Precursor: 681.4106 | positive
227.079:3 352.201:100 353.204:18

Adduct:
[2M+Na]+
Q: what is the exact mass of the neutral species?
329.2103
Which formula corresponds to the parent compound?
C19H27N3O2
Label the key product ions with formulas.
352.201 C19H27N3NaO2+; 227.079 C11H12N2NaO2+
Equivalents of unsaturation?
8
Functional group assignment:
amide; lactam; tertiary amine; benzene ring; piperidine
Inferred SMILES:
CCC1CCCCN1CC(=O)Nc1cccc(N2CCCC2=O)c1
Instrument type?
Bruker timsTOF Pro 2
Which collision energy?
60 eV
Collision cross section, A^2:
266.6
